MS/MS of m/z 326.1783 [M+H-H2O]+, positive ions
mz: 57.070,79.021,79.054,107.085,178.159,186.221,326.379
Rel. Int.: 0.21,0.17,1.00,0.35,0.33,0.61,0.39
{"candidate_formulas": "C20H26ClN3 (+0.2 ppm), C17H29NO4S (-0.4 ppm), C10H24ClF2N9 (+1.3 ppm), C17H27ClFN3O (-3.1 ppm), C18H25N5S (-4.3 ppm); 17 CHNOPSFCl formulas within 5 ppm", "formula": "C17H29NO4S", "fragments": "178.159 C12H20N+, 107.085 C8H11+, 79.054 C6H7+", "diagnostic_ions": "57.070 = butyl cation", "rdbe": "4", "smiles": "CC(C)S(=O)(=O)CC(=O)N1CC(C)(C)OC2(CC3CCC2C3)C1", "instrument": "Orbitrap ID-X", "collision_energy": "NCE 45%"}
